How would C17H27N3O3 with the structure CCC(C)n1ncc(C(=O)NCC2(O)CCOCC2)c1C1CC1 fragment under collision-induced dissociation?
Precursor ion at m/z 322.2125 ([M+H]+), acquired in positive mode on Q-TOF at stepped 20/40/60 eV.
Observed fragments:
mz	Relative intensity	annotation
80.050	392	C5H6N+
107.061	596	C6H7N2+
135.056	636	C7H7N2O+
163.123	32	C10H15N2+
191.119	1000	C11H15N2O+
304.203	335	C17H26N3O2+
322.213	48	C17H28N3O3+
